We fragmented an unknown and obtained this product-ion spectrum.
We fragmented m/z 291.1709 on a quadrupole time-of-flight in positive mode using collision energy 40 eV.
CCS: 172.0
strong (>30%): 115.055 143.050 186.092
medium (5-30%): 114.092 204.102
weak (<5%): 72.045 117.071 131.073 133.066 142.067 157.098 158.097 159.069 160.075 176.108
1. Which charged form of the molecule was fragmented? [M+H]+
2. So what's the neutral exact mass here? 290.1630
3. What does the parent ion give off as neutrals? C4H9NO (morpholine) to 204.102
4. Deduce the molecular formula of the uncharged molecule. C16H22N2O3
5. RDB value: 7
6. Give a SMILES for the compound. O=C(NCCN1CCOCC1)C1(O)Cc2ccccc2C1
